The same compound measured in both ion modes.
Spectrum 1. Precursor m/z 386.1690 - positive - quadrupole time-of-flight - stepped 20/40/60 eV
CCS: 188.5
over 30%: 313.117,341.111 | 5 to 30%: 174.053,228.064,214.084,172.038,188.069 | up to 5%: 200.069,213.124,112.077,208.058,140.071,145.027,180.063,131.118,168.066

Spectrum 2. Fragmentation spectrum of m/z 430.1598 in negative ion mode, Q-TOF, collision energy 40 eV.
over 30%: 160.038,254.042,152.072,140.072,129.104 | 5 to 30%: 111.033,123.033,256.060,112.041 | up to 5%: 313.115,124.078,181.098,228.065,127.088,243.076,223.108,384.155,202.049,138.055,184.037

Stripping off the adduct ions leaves 385.1617 from 386.1690 as [M+H]+, 385.1616 from 430.1598 as [M+HCOO]-.
Give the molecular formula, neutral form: C18H22F3N3O3. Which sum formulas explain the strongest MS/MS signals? from the [M+HCOO]- precursor, 160.038 C7H5F3N-, 152.072 C8H10NO2-, 140.072 C7H10NO2-, 129.104 C6H13N2O-, 111.033 C5H5NO2-. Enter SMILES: C(C)N(CC(=O)NCC)C(=O)C1CC(=O)N(c2cccc(C(F)(F)F)c2)C1.
